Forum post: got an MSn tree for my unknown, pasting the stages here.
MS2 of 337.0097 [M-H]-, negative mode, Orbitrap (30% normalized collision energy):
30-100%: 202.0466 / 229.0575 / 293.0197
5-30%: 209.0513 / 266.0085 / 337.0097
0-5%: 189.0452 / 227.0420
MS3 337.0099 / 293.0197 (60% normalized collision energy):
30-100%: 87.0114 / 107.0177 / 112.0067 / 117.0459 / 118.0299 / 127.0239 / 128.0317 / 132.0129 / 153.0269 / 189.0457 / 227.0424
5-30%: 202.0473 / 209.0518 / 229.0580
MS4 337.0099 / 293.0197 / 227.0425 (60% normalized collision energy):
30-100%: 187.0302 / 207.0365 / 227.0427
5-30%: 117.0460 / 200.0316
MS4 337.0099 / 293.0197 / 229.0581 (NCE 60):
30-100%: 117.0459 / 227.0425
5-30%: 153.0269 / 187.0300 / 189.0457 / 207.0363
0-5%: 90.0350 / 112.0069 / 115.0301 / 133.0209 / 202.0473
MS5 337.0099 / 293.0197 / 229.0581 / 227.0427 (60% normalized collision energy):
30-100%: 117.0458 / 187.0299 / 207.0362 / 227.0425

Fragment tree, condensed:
C14H7F2N2O4S-, minus CO2 gives C13H7F2N2O2S-
Q: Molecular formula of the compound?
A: C14H8F2N2O4S
Q: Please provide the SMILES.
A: N#Cc1ccccc1S(=O)(=O)Nc1cc(F)c(F)cc1C(=O)O
